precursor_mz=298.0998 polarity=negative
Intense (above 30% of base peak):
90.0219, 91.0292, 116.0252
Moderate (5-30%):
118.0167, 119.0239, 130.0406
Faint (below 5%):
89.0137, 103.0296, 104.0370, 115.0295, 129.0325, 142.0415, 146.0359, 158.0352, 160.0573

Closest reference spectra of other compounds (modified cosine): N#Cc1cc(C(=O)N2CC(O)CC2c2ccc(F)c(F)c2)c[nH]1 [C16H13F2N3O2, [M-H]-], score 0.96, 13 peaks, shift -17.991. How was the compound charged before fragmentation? [M-H]-. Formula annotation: C16H14FN3O2. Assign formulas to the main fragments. 146.0359 C7H4N3O-, 130.0406 C7H4N3-, 119.0239 C6H3N2O-, 118.0167 C6H2N2O-, 116.0252 C6H2N3-, 91.0292 C5H3N2-, 90.0219 C5H2N2-. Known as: 4-[2-(4-fluorophenyl)-4-hydroxypyrrolidine-1-carbonyl]-1H-pyrrole-2-carbonitrile. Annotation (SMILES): N1(C(=O)c2c[nH]c(C#N)c2)CC(O)CC1c1ccc(F)cc1. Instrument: Bruker timsTOF Pro 2. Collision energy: 60 eV. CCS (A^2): 182.3.
